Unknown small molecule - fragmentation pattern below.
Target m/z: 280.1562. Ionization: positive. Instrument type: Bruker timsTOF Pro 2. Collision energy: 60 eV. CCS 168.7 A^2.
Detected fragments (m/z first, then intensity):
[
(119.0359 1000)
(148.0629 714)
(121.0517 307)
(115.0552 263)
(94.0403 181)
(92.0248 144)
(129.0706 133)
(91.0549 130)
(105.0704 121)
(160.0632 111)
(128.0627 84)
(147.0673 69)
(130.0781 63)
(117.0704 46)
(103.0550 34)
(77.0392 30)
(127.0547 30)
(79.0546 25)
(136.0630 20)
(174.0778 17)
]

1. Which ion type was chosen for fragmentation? [M+H]+
2. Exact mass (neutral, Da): 279.1484
3. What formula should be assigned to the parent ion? C16H18N5+
4. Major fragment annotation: 148.0629 C6H6N5+; 129.0706 C10H9+; 121.0517 C5H5N4+; 119.0359 C5H3N4+; 115.0552 C9H7+
5. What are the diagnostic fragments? 91.0549 = benzyl/tropylium
6. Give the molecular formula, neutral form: C16H17N5
7. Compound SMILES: c1nc2ncnc(N3CCC(c4ccccc4C)C3)c2[nH]1
